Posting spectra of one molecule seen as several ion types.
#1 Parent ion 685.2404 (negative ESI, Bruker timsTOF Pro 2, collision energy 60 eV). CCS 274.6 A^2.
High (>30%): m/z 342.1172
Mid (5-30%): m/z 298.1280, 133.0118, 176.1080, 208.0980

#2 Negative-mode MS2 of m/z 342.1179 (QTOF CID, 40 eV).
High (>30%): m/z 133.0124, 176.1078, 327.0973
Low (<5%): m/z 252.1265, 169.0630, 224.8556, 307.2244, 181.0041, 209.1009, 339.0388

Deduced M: 343.1238 from 685.2404 as [2M-H]-; 343.1252 from 342.1179 as [M-H]-.
Molecular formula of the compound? C19H21NO3S
Formula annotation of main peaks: from the [2M-H]- precursor, 342.1172 C19H20NO3S-; 298.1280 C18H20NOS-; 208.0980 C11H14NO3-; 176.1080 C11H14NO-; 133.0118 C8H5S-
SMILES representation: CC(NC(=O)C12CCC(C(=O)O)(CC1)C2)c1cc2ccccc2s1
